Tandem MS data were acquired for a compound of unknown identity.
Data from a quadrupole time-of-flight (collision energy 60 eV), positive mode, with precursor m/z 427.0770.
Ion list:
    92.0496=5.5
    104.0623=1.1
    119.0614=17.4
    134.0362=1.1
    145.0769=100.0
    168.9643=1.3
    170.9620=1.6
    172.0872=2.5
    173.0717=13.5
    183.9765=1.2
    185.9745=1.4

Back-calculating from [M+H]+, 427.0770 - 1.0073 yields a neutral mass of 426.0697 Da.
Elemental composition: C20H19BrN4O2, +1.4 ppm, RDBE 13.
Fragment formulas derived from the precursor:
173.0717 C10H9N2O+, loss of C10H11BrN2O
145.0769 C9H9N2+, loss of C11H11BrN2O2
119.0614 C7H7N2+, loss of C13H13BrN2O2
It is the C20H19BrN4O2 compound drawn as Cc1cccn2cc(CC(=O)N3CCNC(=O)C3c3ccc(Br)cc3)nc12.
Configuration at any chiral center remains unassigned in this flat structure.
